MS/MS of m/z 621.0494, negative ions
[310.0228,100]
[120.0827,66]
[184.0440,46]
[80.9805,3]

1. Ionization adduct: [2M-H]-
2. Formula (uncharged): C13H13NO4S2
3. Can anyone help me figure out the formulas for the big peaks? 310.0228 C13H12NO4S2-, 184.0440 C8H10NO2S-, 120.0827 C8H10N-, 80.9805 C4HS-
4. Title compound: 5-[(3,4-dimethylphenyl)sulfamoyl]thiophene-3-carboxylic acid
5. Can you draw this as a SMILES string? Cc1ccc(NS(=O)(=O)c2cc(C(=O)O)cs2)cc1C
6. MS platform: Bruker timsTOF Pro 2
7. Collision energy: 20/40/60 eV combined
8. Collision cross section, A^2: 229.6
